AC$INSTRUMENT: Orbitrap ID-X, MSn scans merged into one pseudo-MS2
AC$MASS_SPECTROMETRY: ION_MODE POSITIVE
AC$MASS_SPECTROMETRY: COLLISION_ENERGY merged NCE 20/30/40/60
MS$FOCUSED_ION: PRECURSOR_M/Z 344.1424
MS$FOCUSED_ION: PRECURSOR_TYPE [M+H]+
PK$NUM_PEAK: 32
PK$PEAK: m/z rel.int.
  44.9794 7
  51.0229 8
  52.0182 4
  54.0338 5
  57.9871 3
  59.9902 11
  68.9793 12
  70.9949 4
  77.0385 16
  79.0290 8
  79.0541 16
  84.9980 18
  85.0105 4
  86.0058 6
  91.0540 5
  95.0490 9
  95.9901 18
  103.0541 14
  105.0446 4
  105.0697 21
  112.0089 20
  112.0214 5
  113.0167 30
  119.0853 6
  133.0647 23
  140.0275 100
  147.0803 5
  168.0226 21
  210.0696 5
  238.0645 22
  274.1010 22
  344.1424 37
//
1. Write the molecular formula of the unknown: C18H21N3O2S
2. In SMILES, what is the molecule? Cc1ccc(C(=O)CSc2ccc(NC(=O)C(C)C)nn2)c(C)c1
